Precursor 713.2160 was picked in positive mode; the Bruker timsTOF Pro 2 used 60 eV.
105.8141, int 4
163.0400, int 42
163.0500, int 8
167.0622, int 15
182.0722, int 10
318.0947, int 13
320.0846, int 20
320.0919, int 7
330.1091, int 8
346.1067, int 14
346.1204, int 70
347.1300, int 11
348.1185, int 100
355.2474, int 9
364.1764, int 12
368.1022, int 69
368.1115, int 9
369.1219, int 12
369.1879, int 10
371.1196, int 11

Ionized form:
[2M+Na]+
Formula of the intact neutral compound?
C19H20ClNO3
Interpreted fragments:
368.1022 C19H20ClNNaO3+; 182.0722 C10H13ClN+; 167.0622 C10H12Cl+; 163.0400 C9H7O3+
SMILES:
CCc1ccc(Cl)c(CC)c1NC(=O)c1cccc(C(=O)OC)c1
Common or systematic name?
methyl 3-[(3-chloro-2,6-diethylphenyl)carbamoyl]benzoate
